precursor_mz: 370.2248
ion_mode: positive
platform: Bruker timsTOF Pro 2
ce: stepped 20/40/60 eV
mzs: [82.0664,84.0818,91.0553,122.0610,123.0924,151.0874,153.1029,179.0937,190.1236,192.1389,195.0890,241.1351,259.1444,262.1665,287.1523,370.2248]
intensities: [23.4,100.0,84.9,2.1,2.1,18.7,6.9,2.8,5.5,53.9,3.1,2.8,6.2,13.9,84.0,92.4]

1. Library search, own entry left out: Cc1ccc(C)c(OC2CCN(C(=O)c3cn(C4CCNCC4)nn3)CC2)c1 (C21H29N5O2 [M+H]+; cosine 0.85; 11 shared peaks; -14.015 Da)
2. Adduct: [M+H]+
3. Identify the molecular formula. C20H27N5O2
4. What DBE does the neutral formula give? 10
5. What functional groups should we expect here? amide, secondary amine, benzene ring, piperidine
6. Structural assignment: O=C(c1cn(C2CCNCC2)nn1)N1CCC(OCc2ccccc2)CC1
